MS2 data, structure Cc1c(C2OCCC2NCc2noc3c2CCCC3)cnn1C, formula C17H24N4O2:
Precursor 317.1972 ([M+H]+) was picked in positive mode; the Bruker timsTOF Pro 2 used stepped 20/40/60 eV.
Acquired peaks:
Abundant [over 30%]: 109.0767 [C6H9N2+] 123.0924 [C7H11N2+] 150.1033 [C8H12N3+] 165.1030 [C9H13N2O+] 180.1137 [C9H14N3O+] 203.1187 [C12H15N2O+] 287.1873 [C16H23N4O+] 299.1871 [C17H23N4O+]. Less abundant [5 to 30%]: 122.0743 133.0761 [C8H9N2+] 135.0889 137.0716 [C7H9N2O+] 147.0926 [C9H11N2+] 148.0869 [C8H10N3+] 162.1034 [C9H12N3+] 163.1109 176.1190 [C10H14N3+] 190.1107 [C11H14N2O+] 244.1449 [C14H18N3O+] 317.1980 [C17H25N4O2+].
